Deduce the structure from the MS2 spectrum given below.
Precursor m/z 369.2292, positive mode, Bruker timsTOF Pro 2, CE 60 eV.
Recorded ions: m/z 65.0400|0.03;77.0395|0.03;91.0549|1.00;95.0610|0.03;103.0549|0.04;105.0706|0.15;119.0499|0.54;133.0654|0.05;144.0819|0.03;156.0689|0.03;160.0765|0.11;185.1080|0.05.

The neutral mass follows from [M+H]+ as 369.2292 - 1.0073 = 368.2219 Da.
Within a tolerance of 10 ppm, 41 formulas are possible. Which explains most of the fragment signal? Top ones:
C18H29FN4O3 -1.2 ppm, 96%
C21H28N4O2 +1.9 ppm, 99%
C19H33N2O3P -2.6 ppm, 96%
C14H25FN10O +6.1 ppm, 100%
C18H32N4O2S -7.3 ppm, 97%
Fragment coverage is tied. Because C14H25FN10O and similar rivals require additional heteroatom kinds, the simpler C21H28N4O2 is chosen (+1.9 ppm; RDBE 10).
Sub-formulas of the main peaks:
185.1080 C12H13N2+, loss of C9H16N2O2
160.0765 C10H10NO+, loss of C11H19N3O
133.0654 C9H9O+, loss of C12H20N4O
119.0499 C8H7O+, loss of C13H22N4O
103.0549 C8H7+, loss of C13H22N4O2
95.0610 C5H7N2+, loss of C16H22N2O2
91.0549 C7H7+, loss of C14H22N4O2; benzyl/tropylium
77.0395 C6H5+, loss of C15H24N4O2; phenyl
65.0400 C5H5+, loss of C16H24N4O2
Explained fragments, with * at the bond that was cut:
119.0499 *Cc1cccc(C(*)=O)c1
95.0610 *Cc1cnn(C)c1
91.0549 *Cc1cccc(*)c1
77.0395 *c1cccc(*)c1
Structure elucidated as Cn1cc(CC2CCN(C(=O)c3cccc(CN4CCOCC4)c3)C2)cn1; its formula is C21H28N4O2.
Note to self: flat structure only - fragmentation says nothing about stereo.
